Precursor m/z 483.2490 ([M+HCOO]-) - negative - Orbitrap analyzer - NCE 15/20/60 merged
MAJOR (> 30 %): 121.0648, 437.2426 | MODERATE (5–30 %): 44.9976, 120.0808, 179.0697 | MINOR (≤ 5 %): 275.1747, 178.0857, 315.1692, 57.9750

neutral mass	438.2519
precursor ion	C27H35N2O6-
fragments	437.2426 C26H33N2O4-, 121.0648 C8H9O-, 120.0808 C8H10N-
neutral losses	CH2O2 (formic acid from the adduct) to 437.2426
formula	C26H34N2O4
rdbe	11
groups	amide, benzene ring
smiles	Cc1ccc(C)c(OCC(=O)NC2CCCCC2NC(=O)COc2cc(C)ccc2C)c1
